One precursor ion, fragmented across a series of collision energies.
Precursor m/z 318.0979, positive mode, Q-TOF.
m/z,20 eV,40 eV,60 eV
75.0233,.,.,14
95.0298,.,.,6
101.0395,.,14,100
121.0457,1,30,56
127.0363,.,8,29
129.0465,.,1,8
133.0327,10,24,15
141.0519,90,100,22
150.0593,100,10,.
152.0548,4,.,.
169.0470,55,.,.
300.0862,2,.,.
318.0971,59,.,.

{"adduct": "[M+H]+", "fragments": "169.0470 C9H7F2O+; 150.0593 C5H12NO2S+; 141.0519 C8H7F2+; 133.0327 C5H9O2S+; 127.0363 C7H5F2+; 75.0233 C6H3+", "formula": "C14H17F2NO3S", "smiles": "O=C(CCc1cc(F)ccc1F)NCC1CCS(=O)(=O)C1"}
